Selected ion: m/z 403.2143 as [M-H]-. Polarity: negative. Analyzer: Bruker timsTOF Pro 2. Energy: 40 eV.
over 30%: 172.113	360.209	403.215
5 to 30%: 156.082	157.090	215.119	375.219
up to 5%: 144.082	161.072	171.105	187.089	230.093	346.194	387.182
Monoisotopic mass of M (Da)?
404.2212
Label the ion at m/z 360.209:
C23H26N3O-
Empirical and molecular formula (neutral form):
C24H28N4O2
Count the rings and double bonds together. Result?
13
Structural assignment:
CC(NC(=O)c1cc2cc(C(C)(C)C)ccc2[nH]1)c1cccc(N2CCNC2=O)c1
